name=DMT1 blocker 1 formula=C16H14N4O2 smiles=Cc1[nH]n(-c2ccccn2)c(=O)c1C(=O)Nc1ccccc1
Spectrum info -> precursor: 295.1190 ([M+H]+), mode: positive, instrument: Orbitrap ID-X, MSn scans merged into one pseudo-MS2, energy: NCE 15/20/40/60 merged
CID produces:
41.0387;2.6
56.0495;5.7
66.0338;13.3
78.0338;2.5
93.0447;67.2
96.0444;3.6
111.0552;2.4
134.0712;59.8
202.0613;100.0
